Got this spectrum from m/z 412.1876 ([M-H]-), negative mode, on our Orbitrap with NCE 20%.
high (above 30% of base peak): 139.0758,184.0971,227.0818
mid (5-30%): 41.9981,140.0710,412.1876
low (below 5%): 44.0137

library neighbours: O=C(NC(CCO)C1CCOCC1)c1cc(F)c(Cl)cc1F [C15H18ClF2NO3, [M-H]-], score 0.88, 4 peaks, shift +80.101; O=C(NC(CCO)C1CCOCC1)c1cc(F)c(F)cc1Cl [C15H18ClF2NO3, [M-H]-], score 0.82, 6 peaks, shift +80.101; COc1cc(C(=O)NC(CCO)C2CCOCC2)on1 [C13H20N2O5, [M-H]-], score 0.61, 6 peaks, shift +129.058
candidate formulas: C20H29F2N3O2S (+0.1 ppm), C22H27N3O5 (-0.5 ppm), C14H29ClFN7O4 (-1.2 ppm), C25H26F3NO (-4.3 ppm); 46 CHNOPSFCl formulas within 5 ppm
formula: C22H27N3O5
diagnostic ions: 41.9981 = cyanate
rdbe: 11
smiles: NC(=O)c1ccccc1Oc1ccc(NC(=O)NC(CCO)C2CCOCC2)cc1
